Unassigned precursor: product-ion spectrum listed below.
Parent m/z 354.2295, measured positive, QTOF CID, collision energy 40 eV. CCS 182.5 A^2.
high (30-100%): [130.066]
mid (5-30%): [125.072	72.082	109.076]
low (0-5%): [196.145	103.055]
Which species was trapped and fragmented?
[M+H]+
Q: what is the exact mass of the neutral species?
353.2216
Formula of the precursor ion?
C20H28N5O+
Key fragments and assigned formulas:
196.145 C10H18N3O+, 130.066 C9H8N+, 125.072 C6H9N2O+, 109.076 C6H9N2+, 72.082 C4H10N+
Assign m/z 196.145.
C10H18N3O+
The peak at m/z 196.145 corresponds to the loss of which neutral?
C10H10N2
Which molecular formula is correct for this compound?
C20H27N5O
rdbe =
10
What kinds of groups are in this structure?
secondary amine; tertiary amine; benzene ring; indole; morpholine; pyrazole
Give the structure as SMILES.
CCN1CCOC(CNCc2cccc3[nH]ccc23)C1c1cnn(C)c1
